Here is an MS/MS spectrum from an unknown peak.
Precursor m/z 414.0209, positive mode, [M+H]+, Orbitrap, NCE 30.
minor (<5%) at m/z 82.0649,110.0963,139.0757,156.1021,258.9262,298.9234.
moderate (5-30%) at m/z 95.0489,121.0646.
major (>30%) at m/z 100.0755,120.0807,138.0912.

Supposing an [M+H]+ ion, M works out to 414.0209 - 1.0073 = 413.0136 Da.
Elemental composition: C16H17BrClN3O3, -1.4 ppm, RDBE 9.
Annotated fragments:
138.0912 C8H12NO+, loss of C8H6BrClN2O2
121.0646 C8H9O+, loss of C8H9BrClN3O2
120.0807 C8H10N+, loss of C8H8BrClN2O3
100.0755 C5H10NO+, loss of C11H8BrClN2O2
95.0489 C6H7O+, loss of C10H11BrClN3O2
Substructure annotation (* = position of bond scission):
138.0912 *CC(=O)CC1NCCCC1*
100.0755 *C1NCCCC1O
NP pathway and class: Alkaloids / Anthranilic acid alkaloids
Taxa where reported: Hydrangea febrifuga
Solution: Halofuginone (C16H17BrClN3O3), SMILES O=C(CC1NCCCC1O)Cn1cnc2cc(Br)c(Cl)cc2c1=O.
